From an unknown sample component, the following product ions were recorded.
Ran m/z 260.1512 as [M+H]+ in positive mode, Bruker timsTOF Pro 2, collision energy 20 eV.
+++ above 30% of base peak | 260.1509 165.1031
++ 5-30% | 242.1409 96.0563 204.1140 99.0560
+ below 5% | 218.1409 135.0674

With [M+H]+ as the ion type, we get M = 260.1512 - 1.0073 = 259.1439.
How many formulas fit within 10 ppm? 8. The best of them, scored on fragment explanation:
C10H18FN5O2 -2.0 ppm, 99%
C13H17N5O +2.4 ppm, 100%
C11H22N3O2P -4.0 ppm, 93%
C7H19F2N5O3 -6.5 ppm, 73%
Result: C13H17N5O (+2.4 ppm, RDBE 8). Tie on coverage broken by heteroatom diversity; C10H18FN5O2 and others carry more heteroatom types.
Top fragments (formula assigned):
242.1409 C13H16N5+, loss of water (H2O)
165.1031 C9H13N2O+, loss of C4H5N3
99.0560 C4H7N2O+, loss of C9H11N3
96.0563 C4H6N3+, loss of C9H12N2O
Fragment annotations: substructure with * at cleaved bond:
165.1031 *C1CCC(Cc2nnc(C)o2)C1
99.0560 *Cc1nnc(C)o1
96.0563 *Nc1cnccn1
Hence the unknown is Cc1nnc(CC2CCC(Nc3cnccn3)C2)o1, corresponding to C13H17N5O.
